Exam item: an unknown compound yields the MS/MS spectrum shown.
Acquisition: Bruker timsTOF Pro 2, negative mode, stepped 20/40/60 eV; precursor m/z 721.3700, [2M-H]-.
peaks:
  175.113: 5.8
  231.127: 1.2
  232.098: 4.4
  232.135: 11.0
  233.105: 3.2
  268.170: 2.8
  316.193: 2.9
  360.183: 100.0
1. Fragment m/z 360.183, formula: C20H26NO5-
2. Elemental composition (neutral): C20H27NO5
3. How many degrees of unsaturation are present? 8
4. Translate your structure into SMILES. O=C(O)CN(C(=O)c1cccc(OC2CCCCC2)c1)C1CCOCC1
